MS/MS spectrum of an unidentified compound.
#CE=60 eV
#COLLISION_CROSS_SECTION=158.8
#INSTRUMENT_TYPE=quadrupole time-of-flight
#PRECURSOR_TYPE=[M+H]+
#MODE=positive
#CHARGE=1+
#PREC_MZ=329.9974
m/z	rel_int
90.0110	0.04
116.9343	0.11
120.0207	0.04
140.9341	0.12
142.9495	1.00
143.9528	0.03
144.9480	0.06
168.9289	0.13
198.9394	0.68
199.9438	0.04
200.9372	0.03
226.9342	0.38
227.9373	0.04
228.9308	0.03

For [M+H]+ the neutral molecule weighs 329.9974 - 1.0073 = 328.9901.
Allowing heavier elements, C12H12BrNO5 fits at +0.7 ppm (RDBE 7).
Assigned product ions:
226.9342 C8H4BrO3+, loss of C4H9NO2
198.9394 C7H4BrO2+, loss of C5H9NO3
168.9289 C6H2BrO+, loss of C6H11NO4
142.9495 C5H4Br+, loss of C7H9NO5
140.9341 C5H2Br+, loss of C7H11NO5
120.0207 C7H4O2+, loss of C5H9BrNO3
90.0110 C6H2O+, loss of C6H11BrNO4
Bond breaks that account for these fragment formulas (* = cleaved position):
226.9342 *C(=O)c1cc2c(cc1Br)OCO2
198.9394 *c1cc2c(cc1Br)OCO2
120.0207 *c1cc2c(cc1*)OCO2
Compound: 3-[(6-bromo-1,3-dioxaindan-5-yl)formamido]butanoic acid. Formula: C12H12BrNO5. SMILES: CC(CC(=O)O)NC(=O)c1cc2c(cc1Br)OCO2.
